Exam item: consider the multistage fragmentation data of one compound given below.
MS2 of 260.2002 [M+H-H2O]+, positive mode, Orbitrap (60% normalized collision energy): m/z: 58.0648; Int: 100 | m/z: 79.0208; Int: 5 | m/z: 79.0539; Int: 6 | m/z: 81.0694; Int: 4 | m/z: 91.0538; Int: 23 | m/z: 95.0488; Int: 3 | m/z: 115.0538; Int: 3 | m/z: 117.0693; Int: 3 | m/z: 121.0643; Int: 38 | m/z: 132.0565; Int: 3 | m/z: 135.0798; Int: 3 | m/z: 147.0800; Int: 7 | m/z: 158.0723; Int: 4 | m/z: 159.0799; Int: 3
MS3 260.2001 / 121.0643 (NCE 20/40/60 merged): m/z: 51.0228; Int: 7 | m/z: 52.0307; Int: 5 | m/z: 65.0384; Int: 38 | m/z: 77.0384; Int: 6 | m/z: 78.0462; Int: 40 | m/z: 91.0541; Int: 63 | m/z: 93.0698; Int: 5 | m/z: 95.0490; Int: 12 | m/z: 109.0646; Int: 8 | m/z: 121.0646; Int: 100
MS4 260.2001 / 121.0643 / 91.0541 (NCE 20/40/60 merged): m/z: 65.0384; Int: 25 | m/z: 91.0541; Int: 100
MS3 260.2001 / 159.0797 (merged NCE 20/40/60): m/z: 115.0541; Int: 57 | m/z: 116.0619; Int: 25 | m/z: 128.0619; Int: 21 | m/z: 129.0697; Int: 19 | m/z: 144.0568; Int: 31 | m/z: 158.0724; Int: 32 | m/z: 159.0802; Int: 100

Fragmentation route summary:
C17H26NO+, minus C9H17N gives C8H9O+, minus CH2O gives C7H7+
C17H26NO+, minus C6H15N gives C11H11O+
formula: C17H27NO2
name: venlafaxine
smiles: O(C)c1ccc(C(CN(C)C)C2(O)CCCCC2)cc1
